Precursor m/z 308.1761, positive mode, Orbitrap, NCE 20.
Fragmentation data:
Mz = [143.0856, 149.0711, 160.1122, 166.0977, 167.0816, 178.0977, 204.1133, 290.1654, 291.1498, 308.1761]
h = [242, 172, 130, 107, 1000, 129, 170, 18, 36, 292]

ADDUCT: [M+H-H2O]+
FORMULA: C19H23N3O2
RDBE: 10
GROUPS: amide, alcohol, benzene ring, pyrazole
SMILES: O=C(NCC1(C(O)c2ccccc2)CC1)c1n[nH]c2c1CCCC2
